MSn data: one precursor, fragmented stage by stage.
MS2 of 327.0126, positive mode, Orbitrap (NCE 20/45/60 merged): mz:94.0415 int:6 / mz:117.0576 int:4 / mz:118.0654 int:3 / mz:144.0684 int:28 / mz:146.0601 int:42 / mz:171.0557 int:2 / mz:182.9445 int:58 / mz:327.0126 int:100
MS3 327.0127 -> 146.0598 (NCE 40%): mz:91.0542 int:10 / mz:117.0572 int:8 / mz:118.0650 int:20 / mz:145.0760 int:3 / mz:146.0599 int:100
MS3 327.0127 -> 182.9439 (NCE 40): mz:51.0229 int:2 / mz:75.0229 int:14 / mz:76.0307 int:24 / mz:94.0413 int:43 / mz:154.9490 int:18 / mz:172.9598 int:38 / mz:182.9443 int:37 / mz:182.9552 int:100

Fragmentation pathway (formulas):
C16H12BrN2O+ -(C9H8N2)-> C7H4BrO+
{"adduct": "[M+H]+", "formula": "C16H11BrN2O", "smiles": "O=C(Nc1cccc2ncccc12)c1ccccc1Br", "name": "2-bromo-N-quinolin-5-ylbenzamide"}
